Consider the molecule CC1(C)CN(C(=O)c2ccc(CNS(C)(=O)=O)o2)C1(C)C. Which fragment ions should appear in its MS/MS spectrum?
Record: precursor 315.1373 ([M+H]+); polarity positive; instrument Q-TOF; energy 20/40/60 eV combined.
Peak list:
STRONG [30-100%]: m/z 122.025 [C6H4NO2+]; 202.018 [C7H8NO4S+]; 231.044 [C8H11N2O4S+]
MEDIUM [5-30%]: m/z 94.029 [C5H4NO+]; 95.013 [C5H3O2+]; 204.015; 315.138 [C14H23N2O4S+]
WEAK [0-5%]: m/z 158.061 [C10H8NO+]
CCS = 170.8
